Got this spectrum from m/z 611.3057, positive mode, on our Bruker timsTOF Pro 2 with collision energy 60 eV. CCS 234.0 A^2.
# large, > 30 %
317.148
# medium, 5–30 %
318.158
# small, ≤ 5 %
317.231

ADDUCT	[2M+Na]+
NEUTRAL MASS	294.1580
FORMULA	C15H22N2O4
PRECURSOR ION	C30H44N4NaO8+
FRAGMENTS	317.148 C15H22N2NaO4+
